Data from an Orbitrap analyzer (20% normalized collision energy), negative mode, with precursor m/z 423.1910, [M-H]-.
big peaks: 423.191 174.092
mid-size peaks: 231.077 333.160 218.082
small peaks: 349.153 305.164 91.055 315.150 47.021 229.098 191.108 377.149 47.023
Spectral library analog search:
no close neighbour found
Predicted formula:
C24H28N2O5
What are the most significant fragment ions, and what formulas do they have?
333.160 C21H21N2O2-; 231.077 C12H11N2O3-; 218.082 C12H12NO3-; 174.092 C11H12NO-
Sum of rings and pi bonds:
12
Which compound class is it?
Organic acids and derivatives > Carboxylic acids and derivatives > Amino acids, peptides, and analogues
Which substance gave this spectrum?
benazepril
Structure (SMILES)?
c1cccc(CCC(NC2CCc3ccccc3N(CC(=O)O)C2=O)C(=O)OCC)c1
